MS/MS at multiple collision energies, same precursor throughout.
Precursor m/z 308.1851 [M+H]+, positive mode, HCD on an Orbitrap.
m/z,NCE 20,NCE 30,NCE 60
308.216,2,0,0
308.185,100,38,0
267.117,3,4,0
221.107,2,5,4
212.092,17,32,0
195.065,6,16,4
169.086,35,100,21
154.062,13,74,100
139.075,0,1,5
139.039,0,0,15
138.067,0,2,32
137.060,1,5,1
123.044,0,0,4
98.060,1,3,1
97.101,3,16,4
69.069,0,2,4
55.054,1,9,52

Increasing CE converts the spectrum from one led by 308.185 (C17H26NO4+) to one led by 154.062 (C8H10O3+).
- Key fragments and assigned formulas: 212.092 C10H14NO4+; 195.065 C10H11O4+; 169.086 C9H13O3+; 154.062 C8H10O3+; 138.067 C8H10O2+; 97.101 C7H13+; 55.054 C4H7+
- Give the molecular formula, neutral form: C17H25NO4
- Structural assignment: COc1cc(C(=O)NC2CCC(C)CC2)cc(OC)c1OC
